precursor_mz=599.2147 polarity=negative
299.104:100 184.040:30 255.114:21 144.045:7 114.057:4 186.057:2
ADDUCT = [2M-H]-
FORMULA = C16H16N2O4
GROUPS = carboxylic acid, amide, benzene ring, pyridine, pyrrolidine
SMILES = O=C(O)C1CCCN1C(=O)Cn1ccc(=O)c2ccccc21
INSTRUMENT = Bruker timsTOF Pro 2
COLLISION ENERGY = 20/40/60 eV combined
CCS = 239.9
